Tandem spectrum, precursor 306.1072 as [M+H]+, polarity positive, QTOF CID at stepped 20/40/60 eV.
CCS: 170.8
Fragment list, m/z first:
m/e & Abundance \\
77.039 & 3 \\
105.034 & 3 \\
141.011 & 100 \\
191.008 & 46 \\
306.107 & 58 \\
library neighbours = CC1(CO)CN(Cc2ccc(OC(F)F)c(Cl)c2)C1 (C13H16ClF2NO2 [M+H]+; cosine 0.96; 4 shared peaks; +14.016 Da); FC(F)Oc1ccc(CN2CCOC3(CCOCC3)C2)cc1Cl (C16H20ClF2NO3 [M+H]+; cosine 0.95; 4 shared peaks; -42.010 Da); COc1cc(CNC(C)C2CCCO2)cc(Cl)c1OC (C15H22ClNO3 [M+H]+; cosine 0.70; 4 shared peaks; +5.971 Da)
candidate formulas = C7H18ClF2N7S (-0.6 ppm), C14H18ClF2NO2 (+1.7 ppm), C12H17F2N3O2S (-3.4 ppm), C7H15ClF3N7O (+6.7 ppm), C9H15N5O7 (+9.1 ppm); 45 CHNOPSFCl formulas within 10 ppm
formula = C14H18ClF2NO2
smiles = OCC1CCC(NCc2ccc(OC(F)F)c(Cl)c2)C1
name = [(1R,3S)-3-({[3-chloro-4-(difluoromethoxy)phenyl]methyl}amino)cyclopentyl]methanol
